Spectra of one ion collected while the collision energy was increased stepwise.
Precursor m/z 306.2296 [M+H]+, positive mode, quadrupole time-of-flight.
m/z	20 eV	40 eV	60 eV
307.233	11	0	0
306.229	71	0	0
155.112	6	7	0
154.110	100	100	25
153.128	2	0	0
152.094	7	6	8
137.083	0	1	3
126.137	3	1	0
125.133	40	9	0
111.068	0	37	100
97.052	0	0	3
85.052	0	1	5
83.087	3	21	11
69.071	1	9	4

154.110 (C6H12N5+) rules the low-energy spectrum, and 111.068 (C4H7N4+) rules the high-energy one.
FRAGMENTS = 154.110 C6H12N5+, 125.133 C9H17+, 111.068 C4H7N4+, 83.087 C6H11+
FORMULA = C16H27N5O
SMILES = C1C(C)CC(C)(C)CC1C(=O)N1CCN(c2nc[nH]n2)CC1
